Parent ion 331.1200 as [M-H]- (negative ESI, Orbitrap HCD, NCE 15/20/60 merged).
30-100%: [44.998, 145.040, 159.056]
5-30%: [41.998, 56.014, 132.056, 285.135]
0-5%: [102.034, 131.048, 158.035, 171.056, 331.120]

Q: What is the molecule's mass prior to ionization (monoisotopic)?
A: 332.1273
Q: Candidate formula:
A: C19H16N4O2
Q: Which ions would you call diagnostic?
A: 41.998 = cyanate
Q: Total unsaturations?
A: 14
Q: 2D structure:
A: CC(Cc1nc(-c2ccccc2)no1)NC(=O)c1cccc(C#N)c1
